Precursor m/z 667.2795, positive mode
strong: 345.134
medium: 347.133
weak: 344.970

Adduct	[2M+Na]+
Formula	C17H23ClN2O2
Precursor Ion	C34H46Cl2N4NaO4+
Fragments	345.134 C17H23ClN2NaO2+
Instrument	Bruker timsTOF Pro 2
Collision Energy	20/40/60 eV combined
Ccs	265.6
